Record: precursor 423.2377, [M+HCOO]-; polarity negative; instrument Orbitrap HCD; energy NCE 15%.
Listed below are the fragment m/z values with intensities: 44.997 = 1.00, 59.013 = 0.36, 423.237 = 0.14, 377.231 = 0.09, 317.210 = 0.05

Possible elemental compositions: C20H36F2O2S (-2.4 ppm), C22H34O5 (-3.0 ppm), C20H33F3O3 (+3.5 ppm), C16H32F2N6S (+4.7 ppm), C15H34N6O3S (-4.8 ppm); 13 CHNOPSFCl formulas within 5 ppm. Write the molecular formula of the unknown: C22H34O5. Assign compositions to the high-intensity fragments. 377.231 C22H33O5-; 317.210 C20H29O3-; 59.013 C2H3O2-; 44.997 CHO2-. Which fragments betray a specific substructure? 59.013 = acetate or sugar cross-ring ion. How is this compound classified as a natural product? Terpenoids > Diterpenoids > Labdane diterpenoids. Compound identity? vitexilactone. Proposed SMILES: C1(OC(C)=O)CC(C)C(O)(CCC2=CC(=O)OC2)C2(C)CCCC(C)(C)C12. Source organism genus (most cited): Vitex.
